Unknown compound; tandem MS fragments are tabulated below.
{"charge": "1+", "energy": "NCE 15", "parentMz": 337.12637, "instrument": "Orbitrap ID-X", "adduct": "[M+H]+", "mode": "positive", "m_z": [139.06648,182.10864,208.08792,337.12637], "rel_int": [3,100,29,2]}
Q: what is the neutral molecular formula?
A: C16H15F3N4O
Q: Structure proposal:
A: O=C(Nc1cc(F)cc(F)c1)N1CCN(c2ncccc2F)CC1
